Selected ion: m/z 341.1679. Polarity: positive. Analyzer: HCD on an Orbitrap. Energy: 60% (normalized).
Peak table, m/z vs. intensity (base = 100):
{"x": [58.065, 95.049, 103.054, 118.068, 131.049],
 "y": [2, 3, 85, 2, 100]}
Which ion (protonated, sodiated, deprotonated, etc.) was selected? [M+H]+. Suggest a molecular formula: C20H24N2OS. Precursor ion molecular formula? C20H25N2OS+. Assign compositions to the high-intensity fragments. 131.049 C9H7O+; 103.054 C8H7+. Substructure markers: 58.065 = dimethyliminium. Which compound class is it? Cinnamic acids and derivatives / Cinnamic acid amides. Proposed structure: CN(C)CCCSc1ccccc1NC(=O)C=Cc1ccccc1. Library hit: Cinanserin.
